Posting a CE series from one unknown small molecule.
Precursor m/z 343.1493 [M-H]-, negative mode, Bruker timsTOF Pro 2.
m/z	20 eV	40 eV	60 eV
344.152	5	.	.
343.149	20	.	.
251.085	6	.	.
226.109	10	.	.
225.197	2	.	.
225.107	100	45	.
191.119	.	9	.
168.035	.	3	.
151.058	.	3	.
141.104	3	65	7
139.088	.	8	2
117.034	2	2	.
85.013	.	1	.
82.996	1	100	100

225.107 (C11H17N2OS-) is most intense at low collision energy but is overtaken by 82.996 (C4H3S-) at high collision energy.
Fragments: 225.107 C11H17N2OS-; 141.104 C7H13N2O-; 82.996 C4H3S-
Formula: C19H24N2O2S
Smiles: CC(C)CC(NC(=O)CNC(=O)Cc1ccccc1)c1cccs1
